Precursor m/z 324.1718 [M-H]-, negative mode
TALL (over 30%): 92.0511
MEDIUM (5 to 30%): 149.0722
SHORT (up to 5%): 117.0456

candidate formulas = C19H23N3O2 (+0.2 ppm), C16H27ClF3N (+2.0 ppm), C12H28N3O5P (+7.4 ppm); 27 CHNOPSFCl formulas within 10 ppm
formula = C19H23N3O2
precursor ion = C19H22N3O2-
smiles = CNC(=O)c1ccc(NC(=O)CNc2ccccc2C(C)C)cc1
name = N-methyl-4-(2-{[2-(propan-2-yl)phenyl]amino}acetamido)benzamide
instrument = Bruker timsTOF Pro 2
collision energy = 60 eV
ccs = 190.1
